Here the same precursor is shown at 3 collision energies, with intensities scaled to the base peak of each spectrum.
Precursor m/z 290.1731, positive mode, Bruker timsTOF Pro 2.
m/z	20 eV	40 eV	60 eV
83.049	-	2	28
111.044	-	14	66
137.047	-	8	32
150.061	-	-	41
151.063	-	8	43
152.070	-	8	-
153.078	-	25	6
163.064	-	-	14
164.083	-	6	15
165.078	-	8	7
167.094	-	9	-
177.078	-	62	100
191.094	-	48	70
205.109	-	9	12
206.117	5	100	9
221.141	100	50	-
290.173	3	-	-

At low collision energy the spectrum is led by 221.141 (C11H17N4O+); at high energy, 177.078 (C8H9N4O+) takes over.
ADDUCT: [M+H]+
FRAGMENTS: 221.141 C11H17N4O+, 205.109 C10H13N4O+, 191.094 C9H11N4O+, 177.078 C8H9N4O+, 164.083 C8H10N3O+, 163.064 C7H7N4O+, 153.078 C6H9N4O+, 151.063 C6H7N4O+
FORMULA: C13H19N7O
SMILES: COc1c(N)ncnc1N1CCC(Cn2cnnc2)CC1
